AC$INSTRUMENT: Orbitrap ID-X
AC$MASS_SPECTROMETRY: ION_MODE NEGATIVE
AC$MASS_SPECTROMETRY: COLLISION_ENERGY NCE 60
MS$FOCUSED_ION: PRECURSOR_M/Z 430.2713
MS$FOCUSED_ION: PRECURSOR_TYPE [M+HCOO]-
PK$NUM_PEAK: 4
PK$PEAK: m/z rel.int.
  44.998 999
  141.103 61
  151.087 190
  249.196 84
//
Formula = C23H35N3O2
Groups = amide; piperidine
Name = N-[2-(CYCLOHEX-1-EN-1-YL)ETHYL]-2-[1-(3,4,5-TRIMETHYL-1H-PYRROLE-2-CARBONYL)PIPERIDIN-4-YL]ACETAMIDE
Smiles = N(CCC1=CCCCC1)C(=O)CC1CCN(C(=O)c2[nH]c(C)c(C)c2C)CC1
